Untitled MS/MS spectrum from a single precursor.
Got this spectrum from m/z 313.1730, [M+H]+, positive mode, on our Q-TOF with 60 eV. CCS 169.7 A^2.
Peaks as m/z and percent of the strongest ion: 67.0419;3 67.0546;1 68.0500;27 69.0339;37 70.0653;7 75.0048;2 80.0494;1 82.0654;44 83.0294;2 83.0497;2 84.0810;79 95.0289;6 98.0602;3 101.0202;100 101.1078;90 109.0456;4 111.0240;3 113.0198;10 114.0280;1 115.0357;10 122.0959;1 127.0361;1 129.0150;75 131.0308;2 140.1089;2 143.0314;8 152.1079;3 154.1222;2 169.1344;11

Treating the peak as [M+H]+ leaves a neutral of 313.1730 - 1.0073 = 312.1657 Da.
Accurate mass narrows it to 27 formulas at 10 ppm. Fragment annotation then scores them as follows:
C16H22F2N2O2 +2.5 ppm, 98%
C9H19F3N8O +7.5 ppm, 79%
C11H20F4N6 -9.1 ppm, 69%
Fragments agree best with C16H22F2N2O2, which has 6 rings plus double bonds and a +2.5 ppm error.
Product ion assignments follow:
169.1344 C9H17N2O+, loss of C7H6F2O
129.0150 C6H3F2O+, loss of C10H20N2O
113.0198 C6H3F2+, loss of C10H20N2O2
101.1078 C5H13N2+, loss of C11H10F2O2
101.0202 C5H3F2+, loss of C11H20N2O2
84.0810 C5H10N+, loss of C11H13F2NO2
82.0654 C5H8N+, loss of C11H15F2NO2
69.0339 C4H5O+, loss of C12H18F2N2O
68.0500 C4H6N+, loss of C12H17F2NO2
Structure: CC(C)C(Oc1ccc(F)cc1F)C(=O)N1CCC(CN)C1 (C16H22F2N2O2).
Exact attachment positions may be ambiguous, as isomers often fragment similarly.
